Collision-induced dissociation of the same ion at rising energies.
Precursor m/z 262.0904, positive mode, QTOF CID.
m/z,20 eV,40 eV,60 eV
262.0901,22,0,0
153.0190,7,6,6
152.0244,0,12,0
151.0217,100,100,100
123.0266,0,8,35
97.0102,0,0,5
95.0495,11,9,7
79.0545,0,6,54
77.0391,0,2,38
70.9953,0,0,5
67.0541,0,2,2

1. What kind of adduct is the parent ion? [M+H-H2O]+
2. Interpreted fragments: 151.0217 C8H7OS+; 123.0266 C7H7S+; 95.0495 C6H7O+; 79.0545 C6H7+; 77.0391 C6H5+
3. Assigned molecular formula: C14H17NO3S
4. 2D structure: C1CC(NC(=O)c2cc3c(s2)CCC3)C(C(=O)O)C1
5. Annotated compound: rac-(1R,2S)-2-{4H,5H,6H-cyclopenta[b]thiophene-2-amido}cyclopentane-1-carboxylic acid
